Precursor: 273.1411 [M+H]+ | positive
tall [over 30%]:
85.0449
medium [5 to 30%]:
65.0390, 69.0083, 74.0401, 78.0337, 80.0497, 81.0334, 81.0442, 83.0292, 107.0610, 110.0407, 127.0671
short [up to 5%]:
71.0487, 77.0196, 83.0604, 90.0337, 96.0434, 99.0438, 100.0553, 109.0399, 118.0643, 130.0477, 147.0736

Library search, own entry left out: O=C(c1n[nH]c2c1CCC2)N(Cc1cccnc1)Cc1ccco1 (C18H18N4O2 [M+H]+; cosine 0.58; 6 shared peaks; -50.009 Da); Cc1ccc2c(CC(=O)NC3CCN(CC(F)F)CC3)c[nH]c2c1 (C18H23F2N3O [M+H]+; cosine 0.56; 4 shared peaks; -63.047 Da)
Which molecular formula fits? C13H18F2N2O2
Structure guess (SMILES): CCOC1CC(c2nc(C3CCC(F)(F)C3)no2)C1
Instrument: Bruker timsTOF Pro 2
CE: 60 eV
Collision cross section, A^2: 154.6
